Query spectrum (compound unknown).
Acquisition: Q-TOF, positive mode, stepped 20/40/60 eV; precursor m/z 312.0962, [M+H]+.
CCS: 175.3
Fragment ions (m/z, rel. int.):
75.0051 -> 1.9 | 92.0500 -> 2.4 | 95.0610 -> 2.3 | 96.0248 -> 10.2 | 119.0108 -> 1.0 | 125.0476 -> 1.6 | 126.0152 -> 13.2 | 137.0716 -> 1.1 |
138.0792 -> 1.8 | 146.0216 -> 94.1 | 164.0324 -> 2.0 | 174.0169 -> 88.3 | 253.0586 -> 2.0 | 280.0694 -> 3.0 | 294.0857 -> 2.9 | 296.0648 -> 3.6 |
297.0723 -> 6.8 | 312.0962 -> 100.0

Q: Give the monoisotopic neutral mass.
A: 311.0882
Q: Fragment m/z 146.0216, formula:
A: C6H3F3N+
Q: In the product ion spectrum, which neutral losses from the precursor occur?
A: CH3 (a methyl radical) to 297.0723
Q: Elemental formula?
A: C14H12F3N3O2
Q: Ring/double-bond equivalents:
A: 9
Q: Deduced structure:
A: COc1ncc(C)cc1NC(=O)c1ccc(C(F)(F)F)nc1
